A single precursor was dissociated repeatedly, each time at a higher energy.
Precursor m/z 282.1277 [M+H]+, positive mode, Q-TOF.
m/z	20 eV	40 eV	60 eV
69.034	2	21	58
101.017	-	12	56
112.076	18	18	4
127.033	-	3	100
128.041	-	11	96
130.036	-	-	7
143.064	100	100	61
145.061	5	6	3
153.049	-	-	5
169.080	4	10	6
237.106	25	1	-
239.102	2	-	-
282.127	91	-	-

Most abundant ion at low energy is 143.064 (C6H11N2S+); at high energy it is 127.033 (C5H7N2S+).
1. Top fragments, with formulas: 237.106 C12H17N2OS+, 143.064 C6H11N2S+, 128.041 C5H8N2S+, 127.033 C5H7N2S+, 112.076 C6H10NO+, 101.017 C3H5N2S+, 69.034 C4H5O+
2. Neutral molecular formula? C13H19N3O2S
3. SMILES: CC1CC(=O)NC(C(=O)Nc2ncc(C(C)C)s2)C1
